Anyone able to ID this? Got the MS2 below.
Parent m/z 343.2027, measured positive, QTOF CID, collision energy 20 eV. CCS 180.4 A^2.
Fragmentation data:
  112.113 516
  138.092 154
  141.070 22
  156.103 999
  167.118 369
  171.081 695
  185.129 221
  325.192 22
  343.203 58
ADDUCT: [M+H]+
FORMULA: C20H26N2O3
SMILES: COc1ccc2ccccc2c1CNC(=O)N1CCCC(C)(O)CC1
